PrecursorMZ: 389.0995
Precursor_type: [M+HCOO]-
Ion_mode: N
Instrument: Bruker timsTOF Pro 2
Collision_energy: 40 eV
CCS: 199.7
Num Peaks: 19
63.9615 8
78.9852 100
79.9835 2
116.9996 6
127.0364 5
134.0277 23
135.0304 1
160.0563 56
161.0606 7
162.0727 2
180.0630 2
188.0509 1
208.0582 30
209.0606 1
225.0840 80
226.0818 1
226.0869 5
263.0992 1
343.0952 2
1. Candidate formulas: C15H18F2N2O3S (+2.0 ppm), C18H17FN2O2S (+5.3 ppm), C12H22FO8P (-6.8 ppm); 95 CHNOPSFCl formulas within 10 ppm
2. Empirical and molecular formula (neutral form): C15H18F2N2O3S
3. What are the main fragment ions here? 225.0840 C11H11F2N2O-; 208.0582 C11H8F2NO-; 160.0563 C10H7FN-; 134.0277 C4H8NO2S-; 78.9852 CH3O2S-
4. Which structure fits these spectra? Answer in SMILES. O=C(NC1CCS(=O)(=O)C1)NC1CCCc2c(F)cc(F)cc21
